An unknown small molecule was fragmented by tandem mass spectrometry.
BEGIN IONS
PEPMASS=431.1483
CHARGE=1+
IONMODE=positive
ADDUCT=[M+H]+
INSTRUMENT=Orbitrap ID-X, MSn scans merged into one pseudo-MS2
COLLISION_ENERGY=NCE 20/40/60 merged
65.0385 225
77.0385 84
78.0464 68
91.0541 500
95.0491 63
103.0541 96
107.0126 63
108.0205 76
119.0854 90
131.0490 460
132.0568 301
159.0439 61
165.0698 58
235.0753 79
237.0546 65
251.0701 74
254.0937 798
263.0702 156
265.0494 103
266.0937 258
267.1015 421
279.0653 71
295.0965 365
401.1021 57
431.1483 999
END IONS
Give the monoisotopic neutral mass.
430.1416
Which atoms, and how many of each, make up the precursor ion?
C26H23O6+
Key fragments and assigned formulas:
254.0937 C16H14O3+, 131.0490 C9H7O+, 91.0541 C7H7+
Can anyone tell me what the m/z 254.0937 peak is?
C16H14O3+
Name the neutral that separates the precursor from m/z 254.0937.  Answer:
C10H9O3
Substructure-indicative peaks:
91.0541 = benzyl/tropylium; 77.0385 = phenyl
Q: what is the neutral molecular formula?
C26H22O6
Degrees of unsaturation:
16
What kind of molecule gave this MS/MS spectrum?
Phenylpropanoids and polyketides > Isoflavonoids
Groups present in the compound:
ester; methoxy; benzene ring
Predicted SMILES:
COc1ccccc1-c1c(C)oc2cc(OCC(=O)OCc3ccccc3)ccc2c1=O
